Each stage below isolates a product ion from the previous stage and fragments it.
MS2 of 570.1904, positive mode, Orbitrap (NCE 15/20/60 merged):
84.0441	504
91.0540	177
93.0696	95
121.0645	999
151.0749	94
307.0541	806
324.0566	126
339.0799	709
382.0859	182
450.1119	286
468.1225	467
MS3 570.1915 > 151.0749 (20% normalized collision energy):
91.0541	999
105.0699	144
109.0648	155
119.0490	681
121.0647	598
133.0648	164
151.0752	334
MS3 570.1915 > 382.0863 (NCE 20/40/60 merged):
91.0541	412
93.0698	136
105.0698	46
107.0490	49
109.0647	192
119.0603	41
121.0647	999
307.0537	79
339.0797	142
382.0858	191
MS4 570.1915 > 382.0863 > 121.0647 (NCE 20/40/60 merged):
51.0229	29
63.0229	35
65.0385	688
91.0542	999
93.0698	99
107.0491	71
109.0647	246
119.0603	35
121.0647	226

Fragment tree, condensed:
C28H32N3O8S+ -(C19H21N3O6S)-> C9H11O2+
ADDUCT: [M+H]+
FORMULA: C28H31N3O8S
SMILES: c1(-c2ncco2)sc2c(c1C)c(=O)n(C(C)(C)C(=O)O)c(=O)n2CC(OC1CCOCC1)c1ccccc1OC
NAME: Firsocostat
